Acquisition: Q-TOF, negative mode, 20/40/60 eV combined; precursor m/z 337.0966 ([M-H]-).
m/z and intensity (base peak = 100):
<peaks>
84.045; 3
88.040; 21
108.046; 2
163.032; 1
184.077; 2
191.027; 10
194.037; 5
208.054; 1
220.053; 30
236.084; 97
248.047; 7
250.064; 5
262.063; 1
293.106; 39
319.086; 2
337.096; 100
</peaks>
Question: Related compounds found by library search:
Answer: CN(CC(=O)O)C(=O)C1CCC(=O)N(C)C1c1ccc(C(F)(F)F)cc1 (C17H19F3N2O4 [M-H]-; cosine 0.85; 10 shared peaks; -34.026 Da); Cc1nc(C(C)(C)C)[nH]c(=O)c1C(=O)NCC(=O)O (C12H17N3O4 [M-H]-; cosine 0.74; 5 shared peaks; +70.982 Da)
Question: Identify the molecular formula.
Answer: C16H19ClN2O4
Question: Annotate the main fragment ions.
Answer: 293.106 C15H18ClN2O2-; 236.084 C13H15ClNO-; 220.053 C12H11ClNO-
Question: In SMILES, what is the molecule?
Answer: CN(CC(=O)O)C(=O)C1CCC(=O)N(C)C1c1cccc(Cl)c1
